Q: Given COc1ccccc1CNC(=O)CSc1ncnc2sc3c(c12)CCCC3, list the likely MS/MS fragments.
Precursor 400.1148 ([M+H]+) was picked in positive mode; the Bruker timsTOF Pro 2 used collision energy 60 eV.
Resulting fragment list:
91.0548 17
116.0527 5
121.0655 4
133.0116 4
147.0274 4
160.0223 22
162.0380 10
174.0381 12
187.0330 47
189.0483 4
201.0490 6
208.0259 5
219.0054 39
220.0126 23
235.0368 100
263.0323 11
CCS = 199.5
